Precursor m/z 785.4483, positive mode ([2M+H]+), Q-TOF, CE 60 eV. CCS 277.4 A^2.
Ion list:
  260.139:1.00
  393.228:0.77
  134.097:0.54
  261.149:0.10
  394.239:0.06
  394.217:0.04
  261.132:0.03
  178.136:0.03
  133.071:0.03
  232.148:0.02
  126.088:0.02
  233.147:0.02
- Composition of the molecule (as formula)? C23H28N4O2
- Looking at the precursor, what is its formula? C46H57N8O4+
- Ring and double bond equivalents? 12
- Groups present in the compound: amide, lactam, tertiary amine, benzene ring, pyridine, piperazine
- Structure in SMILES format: Cc1cccc(N2CC(C(=O)N3CCN(Cc4ccncc4)CC3)CC2=O)c1C
